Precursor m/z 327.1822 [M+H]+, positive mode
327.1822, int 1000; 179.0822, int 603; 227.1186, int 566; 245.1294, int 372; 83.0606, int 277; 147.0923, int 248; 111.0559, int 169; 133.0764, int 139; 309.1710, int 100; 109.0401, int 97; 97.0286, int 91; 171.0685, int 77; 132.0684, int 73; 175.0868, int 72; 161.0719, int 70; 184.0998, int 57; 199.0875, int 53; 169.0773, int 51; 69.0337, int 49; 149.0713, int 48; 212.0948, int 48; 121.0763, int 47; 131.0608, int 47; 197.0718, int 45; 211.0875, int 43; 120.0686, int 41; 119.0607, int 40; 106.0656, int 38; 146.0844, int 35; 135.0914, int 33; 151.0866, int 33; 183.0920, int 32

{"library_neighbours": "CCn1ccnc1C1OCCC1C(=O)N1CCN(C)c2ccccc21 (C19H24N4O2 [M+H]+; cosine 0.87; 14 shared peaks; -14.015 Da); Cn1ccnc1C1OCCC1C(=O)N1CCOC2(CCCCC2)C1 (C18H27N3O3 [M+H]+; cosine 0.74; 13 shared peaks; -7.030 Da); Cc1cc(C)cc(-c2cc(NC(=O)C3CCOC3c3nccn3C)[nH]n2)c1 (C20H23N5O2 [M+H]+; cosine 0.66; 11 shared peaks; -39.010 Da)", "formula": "C18H22N4O2", "precursor_ion": "C18H23N4O2+", "fragments": "309.1710 C18H21N4O+; 245.1294 C14H17N2O2+; 227.1186 C14H15N2O+; 179.0822 C9H11N2O2+; 147.0923 C9H11N2+; 133.0764 C8H9N2+; 111.0559 C5H7N2O+; 83.0606 C4H7N2+", "smiles": "CN1CCN(C(=O)C2CCOC2c2nccn2C)c2ccccc21", "instrument": "Bruker timsTOF Pro 2", "collision_energy": "stepped 20/40/60 eV", "ccs": "174.8"}
